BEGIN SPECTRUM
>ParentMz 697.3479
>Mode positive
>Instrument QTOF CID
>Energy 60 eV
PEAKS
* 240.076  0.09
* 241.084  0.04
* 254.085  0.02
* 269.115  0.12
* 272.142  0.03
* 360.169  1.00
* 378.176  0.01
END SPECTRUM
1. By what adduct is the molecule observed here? [2M+Na]+
2. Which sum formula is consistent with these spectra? C20H23N3O2
3. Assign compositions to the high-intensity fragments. 360.169 C20H23N3NaO2+, 240.076 C13H10N3O2+
4. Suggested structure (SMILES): Cn1ccc(NC(=O)C2(Cc3ccccc3)CC3CCC2C3)nc1=O
